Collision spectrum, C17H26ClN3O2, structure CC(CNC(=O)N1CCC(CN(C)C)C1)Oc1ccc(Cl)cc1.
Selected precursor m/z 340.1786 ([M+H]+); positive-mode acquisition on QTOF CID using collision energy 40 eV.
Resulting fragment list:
tall [over 30%]: 155.1186 [C8H15N2O+]
medium [5 to 30%]: 84.0808 [C5H10N+] 112.0761 [C6H10NO+] 129.1391 [C7H17N2+] 212.1767 [C11H22N3O+]
short [up to 5%]: 82.0652 [C5H8N+] 69.0702 [C5H9+] 110.0602 [C6H8NO+] 126.0919 [C7H12NO+] 98.0958 [C6H12N+] 83.0491 [C5H7O+]
